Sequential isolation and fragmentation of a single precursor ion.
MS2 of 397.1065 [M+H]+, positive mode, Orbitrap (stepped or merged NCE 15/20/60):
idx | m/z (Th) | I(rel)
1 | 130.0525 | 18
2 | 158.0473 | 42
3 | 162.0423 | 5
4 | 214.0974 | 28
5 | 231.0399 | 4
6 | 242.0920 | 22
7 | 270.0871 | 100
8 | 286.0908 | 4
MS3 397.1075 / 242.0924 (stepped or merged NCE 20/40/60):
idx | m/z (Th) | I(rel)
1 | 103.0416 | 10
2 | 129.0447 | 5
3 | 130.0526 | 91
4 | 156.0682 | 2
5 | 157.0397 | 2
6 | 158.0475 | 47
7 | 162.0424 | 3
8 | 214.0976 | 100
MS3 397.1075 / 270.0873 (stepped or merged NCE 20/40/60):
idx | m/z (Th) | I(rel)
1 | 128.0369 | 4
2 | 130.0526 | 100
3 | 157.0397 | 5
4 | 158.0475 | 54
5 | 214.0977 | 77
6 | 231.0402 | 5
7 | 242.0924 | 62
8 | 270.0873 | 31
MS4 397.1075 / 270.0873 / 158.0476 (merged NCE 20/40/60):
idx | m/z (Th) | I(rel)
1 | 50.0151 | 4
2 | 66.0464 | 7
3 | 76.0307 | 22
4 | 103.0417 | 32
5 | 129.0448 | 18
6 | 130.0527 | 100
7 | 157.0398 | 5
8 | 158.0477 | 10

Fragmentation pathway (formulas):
C20H18ClN4O3+, minus C7H6ClNO gives C13H12N3O2+
C20H18ClN4O3+, minus C6H6ClN gives C14H12N3O3+, minus C5H6NO2 gives C9H6N2O+
Predicted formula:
C20H17ClN4O3
Best-matching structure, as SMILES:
O=C(Cn1c(=O)cnc2cc(C(=O)NC3CC3)ccc21)Nc1ccc(Cl)cc1
